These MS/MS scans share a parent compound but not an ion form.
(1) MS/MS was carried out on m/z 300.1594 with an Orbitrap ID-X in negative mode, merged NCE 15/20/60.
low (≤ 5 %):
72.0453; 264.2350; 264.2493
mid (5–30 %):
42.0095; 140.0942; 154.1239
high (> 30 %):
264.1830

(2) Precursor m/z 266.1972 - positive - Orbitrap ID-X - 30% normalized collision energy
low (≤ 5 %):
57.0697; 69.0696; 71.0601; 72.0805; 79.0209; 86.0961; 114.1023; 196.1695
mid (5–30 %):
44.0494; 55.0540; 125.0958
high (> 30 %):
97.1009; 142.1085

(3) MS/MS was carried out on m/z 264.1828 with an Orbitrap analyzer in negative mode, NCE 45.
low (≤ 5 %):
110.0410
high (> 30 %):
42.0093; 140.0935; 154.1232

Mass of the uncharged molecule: 265.1900 from 300.1594 as [M+Cl]-; 265.1899 from 266.1972 as [M+H]+; 265.1901 from 264.1828 as [M-H]-.
- what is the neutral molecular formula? C13H23N5O
- For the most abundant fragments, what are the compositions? from the [M-H]- precursor, 154.1232 C9H16NO-, 140.0935 C5H10N5-
- What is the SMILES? CC(CN(C)C(=O)C1CCCC1(C)C)c1nn[nH]n1
